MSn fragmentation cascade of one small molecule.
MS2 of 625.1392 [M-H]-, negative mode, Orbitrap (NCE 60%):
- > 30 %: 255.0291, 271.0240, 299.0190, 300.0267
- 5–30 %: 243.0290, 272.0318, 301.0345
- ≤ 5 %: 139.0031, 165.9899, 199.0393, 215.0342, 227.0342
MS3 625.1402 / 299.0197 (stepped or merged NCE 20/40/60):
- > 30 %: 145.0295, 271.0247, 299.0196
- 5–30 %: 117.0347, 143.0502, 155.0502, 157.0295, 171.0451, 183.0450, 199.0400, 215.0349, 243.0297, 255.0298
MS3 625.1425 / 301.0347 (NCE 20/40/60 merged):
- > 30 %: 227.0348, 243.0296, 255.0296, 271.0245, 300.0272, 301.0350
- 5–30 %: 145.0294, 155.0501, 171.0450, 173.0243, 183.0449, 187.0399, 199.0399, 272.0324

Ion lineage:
C27H29O17-, minus C12H22O10 gives C15H7O7-
C27H29O17-, minus C12H20O10 gives C15H9O7-
Which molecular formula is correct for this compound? C27H30O17
Chemical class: Phenylpropanoids and polyketides / Flavonoids
Structure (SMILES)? O1C(CO)C(O)C(O)C(O)C1Oc1c(-c2ccc(O)cc2)oc2c(OC3OC(CO)C(O)C(O)C3O)c(O)cc(O)c2c1=O
What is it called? Linocinamarin
